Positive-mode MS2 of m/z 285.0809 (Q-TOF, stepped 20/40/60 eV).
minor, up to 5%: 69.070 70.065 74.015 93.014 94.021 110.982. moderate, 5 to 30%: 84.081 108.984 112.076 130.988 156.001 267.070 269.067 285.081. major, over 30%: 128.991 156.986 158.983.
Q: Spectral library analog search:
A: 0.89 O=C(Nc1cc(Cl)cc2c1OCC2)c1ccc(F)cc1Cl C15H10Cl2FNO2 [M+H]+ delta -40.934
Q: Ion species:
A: [M+H]+
Q: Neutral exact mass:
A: 284.0728
Q: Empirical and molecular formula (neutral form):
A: C13H14ClFN2O2
Q: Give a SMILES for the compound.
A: O=C(NC1CCCCNC1=O)c1ccc(F)cc1Cl
